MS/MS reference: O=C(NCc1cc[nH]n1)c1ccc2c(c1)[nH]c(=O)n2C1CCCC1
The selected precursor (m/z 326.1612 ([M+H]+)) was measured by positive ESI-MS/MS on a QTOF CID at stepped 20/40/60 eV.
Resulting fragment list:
High [above 30% of base peak]: [133.040 [C7H5N2O+], 161.035 [C8H5N2O2+], 229.098 [C13H13N2O2+]]
Mid [5-30%]: [105.045 [C6H5N2+], 326.161 [C17H20N5O2+]]
